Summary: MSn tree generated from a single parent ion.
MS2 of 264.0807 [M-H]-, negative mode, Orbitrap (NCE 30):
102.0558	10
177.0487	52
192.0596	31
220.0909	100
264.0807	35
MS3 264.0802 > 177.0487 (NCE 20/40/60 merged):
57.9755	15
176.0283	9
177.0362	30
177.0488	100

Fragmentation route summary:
C12H14N3O2S- -(C3H5NO2)-> C9H9N2S-
formula	C12H15N3O2S
smiles	Cc1nc(NC(C)C(=O)O)c2c(C)c(C)sc2n1
